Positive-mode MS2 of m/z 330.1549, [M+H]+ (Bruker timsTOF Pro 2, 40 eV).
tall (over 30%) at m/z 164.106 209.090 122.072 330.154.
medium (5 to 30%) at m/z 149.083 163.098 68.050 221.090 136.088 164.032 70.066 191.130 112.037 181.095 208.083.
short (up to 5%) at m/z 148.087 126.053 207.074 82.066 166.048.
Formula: C14H18F3N5O
Groups: lactam, tertiary amine, trifluoromethyl
Smiles: O=C1C(N2CCn3c(nnc3C3CC3)C2)CCN1CC(F)(F)F
